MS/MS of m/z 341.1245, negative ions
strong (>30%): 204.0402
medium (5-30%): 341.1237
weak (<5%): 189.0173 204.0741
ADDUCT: [M-H]-
FORMULA: C17H18N4O4
PRECURSOR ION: C17H17N4O4-
RDBE: 11
NAME: 2-{3,6-DIMETHYL-4-OXO-4H,5H-[1,2]OXAZOLO[5,4-D]PYRIMIDIN-5-YL}-N-(4-ETHOXYPHENYL)ACETAMIDE
SMILES: c1(NC(=O)Cn2c(C)nc3onc(C)c3c2=O)ccc(OCC)cc1
INSTRUMENT: Orbitrap ID-X
COLLISION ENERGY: NCE 15
